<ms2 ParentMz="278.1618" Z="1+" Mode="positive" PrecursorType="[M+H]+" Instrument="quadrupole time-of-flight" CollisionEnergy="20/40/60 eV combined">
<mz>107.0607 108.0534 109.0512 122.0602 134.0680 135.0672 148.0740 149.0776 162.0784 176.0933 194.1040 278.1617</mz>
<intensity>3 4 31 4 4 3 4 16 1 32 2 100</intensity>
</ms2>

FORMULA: C13H19N5O2
SMILES: COCCC1COCCN1c1cc(C)nc2ncnn12
NAME: 3-(2-methoxyethyl)-4-{5-methyl-[1,2,4]triazolo[1,5-a]pyrimidin-7-yl}morpholine
